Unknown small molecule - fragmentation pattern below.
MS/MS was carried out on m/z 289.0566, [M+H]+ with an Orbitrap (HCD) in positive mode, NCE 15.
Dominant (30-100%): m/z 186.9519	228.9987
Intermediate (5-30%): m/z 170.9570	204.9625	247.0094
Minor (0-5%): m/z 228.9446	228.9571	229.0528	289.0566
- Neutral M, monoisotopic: 288.0490
- Fragmentation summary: 247.0094 C9H11O4S2+; 228.9987 C9H9O3S2+; 204.9625 C6H5O4S2+; 186.9519 C6H3O3S2+; 170.9570 C6H3O2S2+
- m/z 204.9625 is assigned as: C6H5O4S2+
- What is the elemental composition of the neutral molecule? C12H16O4S2
- How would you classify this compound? Carboxylic acids and derivatives / Dicarboxylic acids and derivatives
- Substructure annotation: ester; thioether
- Write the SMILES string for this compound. CC(C)OC(=O)C(C(=O)OC(C)C)=C1SC=CS1
- Exam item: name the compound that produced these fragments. malotilate
